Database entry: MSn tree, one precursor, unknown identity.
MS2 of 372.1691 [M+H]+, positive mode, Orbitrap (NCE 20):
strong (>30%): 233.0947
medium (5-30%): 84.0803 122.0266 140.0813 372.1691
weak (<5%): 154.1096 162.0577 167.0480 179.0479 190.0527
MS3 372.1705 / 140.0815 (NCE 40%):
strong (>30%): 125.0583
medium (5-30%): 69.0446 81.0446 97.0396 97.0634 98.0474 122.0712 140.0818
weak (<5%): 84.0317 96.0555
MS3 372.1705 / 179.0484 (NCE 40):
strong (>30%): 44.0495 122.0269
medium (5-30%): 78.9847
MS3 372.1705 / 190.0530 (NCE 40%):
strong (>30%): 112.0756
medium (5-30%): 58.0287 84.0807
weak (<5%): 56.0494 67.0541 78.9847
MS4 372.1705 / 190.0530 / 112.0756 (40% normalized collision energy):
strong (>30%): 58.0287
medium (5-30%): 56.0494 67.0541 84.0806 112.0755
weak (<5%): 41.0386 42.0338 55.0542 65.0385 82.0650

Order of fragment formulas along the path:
C15H26N5O4S+, minus C9H16N2O3S gives C6H10N3O+
C15H26N5O4S+, minus C10H15N3O gives C5H11N2O3S+
C15H26N5O4S+, minus C8H14N4O gives C7H12NO3S+, minus CH2O2S gives C6H10NO+
Question: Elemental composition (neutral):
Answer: C15H25N5O4S
Question: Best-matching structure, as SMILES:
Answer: CN(C)c1nccnc1OC1CCCN(C(=O)CN(C)S(C)(=O)=O)C1
